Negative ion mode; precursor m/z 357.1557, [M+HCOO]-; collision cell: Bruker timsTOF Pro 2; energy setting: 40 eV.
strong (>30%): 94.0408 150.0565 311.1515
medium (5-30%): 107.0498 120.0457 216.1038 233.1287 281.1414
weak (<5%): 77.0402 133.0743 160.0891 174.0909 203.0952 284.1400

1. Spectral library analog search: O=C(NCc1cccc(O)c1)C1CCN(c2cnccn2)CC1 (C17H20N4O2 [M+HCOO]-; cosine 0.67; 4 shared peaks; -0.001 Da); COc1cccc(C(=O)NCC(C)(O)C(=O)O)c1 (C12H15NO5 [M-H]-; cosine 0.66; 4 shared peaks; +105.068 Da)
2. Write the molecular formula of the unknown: C17H20N4O2
3. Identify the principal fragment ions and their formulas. 311.1515 C17H19N4O2-, 281.1414 C16H17N4O-, 233.1287 C13H17N2O2-, 216.1038 C13H14NO2-, 150.0565 C8H8NO2-, 120.0457 C7H6NO-, 107.0498 C7H7O-, 94.0408 C4H4N3-
4. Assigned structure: c1(C(=O)NCC2CCCN2c2cccnn2)cccc(CO)c1
5. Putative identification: 3-(hydroxymethyl)-N-{[1-(pyridazin-3-yl)pyrrolidin-2-yl]methyl}benzamide
